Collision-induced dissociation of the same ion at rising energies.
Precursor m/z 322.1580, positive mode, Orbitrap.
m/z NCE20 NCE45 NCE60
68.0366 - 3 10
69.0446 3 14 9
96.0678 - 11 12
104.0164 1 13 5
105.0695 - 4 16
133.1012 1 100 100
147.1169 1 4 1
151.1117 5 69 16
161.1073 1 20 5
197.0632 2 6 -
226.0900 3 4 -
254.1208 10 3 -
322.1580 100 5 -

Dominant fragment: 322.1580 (C16H24N3O2S+) at low energy, 133.1012 (C10H13+) at high energy.
Question: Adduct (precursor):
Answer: [M+H]+
Question: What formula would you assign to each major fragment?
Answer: 133.1012 C10H13+, 104.0164 C3H6NOS+, 96.0678 C5H8N2+, 69.0446 C3H5N2+, 68.0366 C3H4N2+
Question: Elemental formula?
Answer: C16H23N3O2S
Question: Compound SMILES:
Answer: Cc1cc(C)c(C)c(S(=O)(=O)NCCCn2ccnc2)c1C
Question: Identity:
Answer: N-(3-Imidazol-1-yl-propyl)-2,3,5,6-tetramethyl-benzenesulfonamide
